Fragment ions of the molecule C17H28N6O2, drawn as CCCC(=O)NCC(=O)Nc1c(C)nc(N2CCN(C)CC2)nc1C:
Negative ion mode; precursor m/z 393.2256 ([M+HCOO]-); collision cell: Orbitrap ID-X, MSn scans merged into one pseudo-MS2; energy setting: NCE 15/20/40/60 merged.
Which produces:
mz,intensity,formula
86.0605,2,C4H8NO-
126.0554,5,C6H8NO2-
136.0754,10,C6H8N4-
149.0832,7,C7H9N4-
162.0910,21,C8H10N4-
163.0988,3,C8H11N4-
176.0941,5,C8H10N5-
220.1564,65,C11H18N5-
259.1672,12,C13H19N6-
277.1773,48,C13H21N6O-
347.2194,100,C17H27N6O2-
